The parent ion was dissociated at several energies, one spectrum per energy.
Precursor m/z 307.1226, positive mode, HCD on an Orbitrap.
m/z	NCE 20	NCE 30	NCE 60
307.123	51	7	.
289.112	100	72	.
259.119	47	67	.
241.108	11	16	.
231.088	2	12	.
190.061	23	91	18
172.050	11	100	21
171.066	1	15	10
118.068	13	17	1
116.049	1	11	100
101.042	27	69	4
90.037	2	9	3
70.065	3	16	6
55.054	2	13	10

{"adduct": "[M+H]+", "fragments": "289.112 C14H17N4OS+, 259.119 C13H15N4O2+, 241.108 C13H13N4O+, 231.088 C11H11N4O2+, 172.050 C9H6N3O+, 171.066 C9H7N4+, 118.068 C5H12NS+, 101.042 C5H9S+", "formula": "C14H18N4O2S", "smiles": "C(CO)(CCSC)NC(=O)c1cc(-c2ccccn2)n[nH]1"}
